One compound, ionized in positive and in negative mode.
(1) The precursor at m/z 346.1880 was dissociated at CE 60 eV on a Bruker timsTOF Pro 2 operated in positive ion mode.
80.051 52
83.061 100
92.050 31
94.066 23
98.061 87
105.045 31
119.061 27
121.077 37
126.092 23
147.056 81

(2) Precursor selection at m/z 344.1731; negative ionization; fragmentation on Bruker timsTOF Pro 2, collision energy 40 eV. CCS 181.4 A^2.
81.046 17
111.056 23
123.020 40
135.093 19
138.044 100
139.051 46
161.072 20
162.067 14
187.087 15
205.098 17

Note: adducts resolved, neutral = 345.1807 from 346.1880 as [M+H]+, 345.1804 from 344.1731 as [M-H]-.
What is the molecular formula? C17H23N5O3. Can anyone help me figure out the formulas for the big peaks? from the [M-H]- precursor, 161.072 C9H9N2O-, 139.051 C6H7N2O2-, 135.093 C8H11N2-, 123.020 C5H3N2O2-, 111.056 C5H7N2O-. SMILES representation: CCN1C(=O)CCC(C(=O)Nc2c(C)noc2C)C1c1ccnn1C.
